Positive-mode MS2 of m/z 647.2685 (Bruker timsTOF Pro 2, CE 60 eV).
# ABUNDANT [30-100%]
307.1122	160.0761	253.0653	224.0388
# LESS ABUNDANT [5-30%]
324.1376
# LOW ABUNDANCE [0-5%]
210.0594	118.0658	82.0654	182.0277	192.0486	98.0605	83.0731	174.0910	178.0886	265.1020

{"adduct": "[2M+H]+", "formula": "C15H21N3O3S", "groups": "amide; primary amine; sulfonamide; benzene ring; piperidine", "smiles": "CC(=O)N1CCc2ccc(S(=O)(=O)N3CCCC(N)C3)cc21", "name": "1-{6-[(3-aminopiperidin-1-yl)sulfonyl]-2,3-dihydro-1H-indol-1-yl}ethan-1-one"}
